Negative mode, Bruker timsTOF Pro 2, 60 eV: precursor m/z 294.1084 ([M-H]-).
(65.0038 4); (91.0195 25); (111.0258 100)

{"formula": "C14H18FN3OS", "fragments": "111.0258 C6H4FO-; 91.0195 C6H3O-", "smiles": "CC(C)(C)c1nnc(SCCOc2ccccc2F)[nH]1"}
